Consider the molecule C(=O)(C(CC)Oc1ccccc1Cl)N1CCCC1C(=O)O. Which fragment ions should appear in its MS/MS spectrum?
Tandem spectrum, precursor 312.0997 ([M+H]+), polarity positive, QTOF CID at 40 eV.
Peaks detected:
- >30%: 141.0109 [C7H6ClO+] 169.0422 [C9H10ClO+]
- 5-30%: 70.0671 [C4H8N+] 99.0006 [C5H4Cl+] 105.0709 [C8H9+] 111.0009 [C6H4Cl+] 113.0160 [C6H6Cl+] 114.0555 [C5H8NO2+] 116.0712 [C5H10NO2+] 126.9949 [C6H4ClO+] 129.0110 [C6H6ClO+] 134.0729
Collision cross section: 166.3
